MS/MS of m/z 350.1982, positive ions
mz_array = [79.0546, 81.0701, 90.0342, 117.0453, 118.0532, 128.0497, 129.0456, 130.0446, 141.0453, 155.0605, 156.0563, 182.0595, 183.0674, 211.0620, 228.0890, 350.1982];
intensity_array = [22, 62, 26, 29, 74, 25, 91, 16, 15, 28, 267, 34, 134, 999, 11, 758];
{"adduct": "[M+H]+", "candidate_formulas": "C17H32FNOS2 (0.0 ppm), C12H25ClFN9 (+1.1 ppm), C20H23N5O (+1.9 ppm), C14H27F4NO4 (+9.5 ppm); 29 CHNOPSFCl formulas within 10 ppm", "formula": "C20H23N5O", "name": "5-amino-1-[4-(2-cyclopentylpyrrolidine-1-carbonyl)phenyl]-1H-pyrazole-4-carbonitrile", "smiles": "N#Cc1cnn(-c2ccc(C(=O)N3CCCC3C3CCCC3)cc2)c1N", "instrument": "Bruker timsTOF Pro 2", "collision_energy": "stepped 20/40/60 eV", "ccs": "196.5"}
